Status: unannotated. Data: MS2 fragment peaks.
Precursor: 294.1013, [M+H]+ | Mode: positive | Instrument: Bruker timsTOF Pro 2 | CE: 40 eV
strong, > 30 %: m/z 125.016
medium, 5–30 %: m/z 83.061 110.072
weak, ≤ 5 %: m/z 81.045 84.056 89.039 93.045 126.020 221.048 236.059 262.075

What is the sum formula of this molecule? C14H16ClN3O2
Structure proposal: COCCn1cc(NC(=O)Cc2ccccc2Cl)cn1
Name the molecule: 2-(2-chlorophenyl)-N-[1-(2-methoxyethyl)-1H-pyrazol-4-yl]acetamide
